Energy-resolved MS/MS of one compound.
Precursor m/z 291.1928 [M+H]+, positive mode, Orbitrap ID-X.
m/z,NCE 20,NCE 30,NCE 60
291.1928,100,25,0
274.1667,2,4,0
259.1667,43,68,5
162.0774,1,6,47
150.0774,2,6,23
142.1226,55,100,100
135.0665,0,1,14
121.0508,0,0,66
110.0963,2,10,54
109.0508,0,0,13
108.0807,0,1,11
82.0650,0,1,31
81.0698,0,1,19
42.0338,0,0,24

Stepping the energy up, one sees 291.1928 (C14H23N6O+) lose its lead to 142.1226 (C8H16NO+).
Main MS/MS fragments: 259.1667 C13H19N6+; 162.0774 C7H8N5+; 150.0774 C6H8N5+; 142.1226 C8H16NO+; 135.0665 C6H7N4+; 121.0508 C5H5N4+; 110.0963 C7H12N+; 108.0807 C7H10N+. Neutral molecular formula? C14H22N6O. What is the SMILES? COCC1(CNc2nccn3c(C)nnc23)CCNCC1.
